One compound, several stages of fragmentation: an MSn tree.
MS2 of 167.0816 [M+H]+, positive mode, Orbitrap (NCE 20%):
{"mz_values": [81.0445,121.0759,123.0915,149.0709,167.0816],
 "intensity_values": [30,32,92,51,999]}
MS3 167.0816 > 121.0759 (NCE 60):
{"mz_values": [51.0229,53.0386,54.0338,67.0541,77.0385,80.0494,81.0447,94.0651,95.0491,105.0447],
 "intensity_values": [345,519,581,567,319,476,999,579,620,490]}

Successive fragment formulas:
C8H11N2O2+ -(CH2O2)-> C7H9N2+
formula	C8H10N2O2
smiles	O=C(O)c1cnn2c1CCCC2
